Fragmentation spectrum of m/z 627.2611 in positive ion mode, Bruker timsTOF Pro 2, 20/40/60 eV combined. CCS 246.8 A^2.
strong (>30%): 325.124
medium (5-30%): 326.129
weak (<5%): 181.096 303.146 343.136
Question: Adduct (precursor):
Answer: [2M+Na]+
Question: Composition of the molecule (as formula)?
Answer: C13H17F3N4O
